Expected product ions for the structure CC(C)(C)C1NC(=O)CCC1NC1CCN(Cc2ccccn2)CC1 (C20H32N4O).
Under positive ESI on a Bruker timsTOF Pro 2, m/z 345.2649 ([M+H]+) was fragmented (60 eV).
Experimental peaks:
(65.0387, 6%) <C5H5+>
(68.0499, 20%) <C4H6N+>
(80.0498, 5%) <C5H6N+>
(82.0654, 11%) <C5H8N+>
(83.0730, 14%) <C5H9N+>
(92.0497, 100%) <C6H6N+>
(94.0648, 9%) <C6H8N+>
(106.0655, 7%) <C7H8N+>
(117.0576, 11%) <C8H7N+>
(118.0651, 7%) <C8H8N+>
(121.0763, 41%) <C7H9N2+>
(130.0653, 6%) <C9H8N+>
(132.0801, 7%) <C9H10N+>
(134.0966, 4%) <C9H12N+>
(144.0811, 14%) <C10H10N+>
(146.0850, 5%) <C9H10N2+>
(146.0970, 6%) <C10H12N+>
(175.1240, 11%) <C11H15N2+>
Ion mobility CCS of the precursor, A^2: 194.9
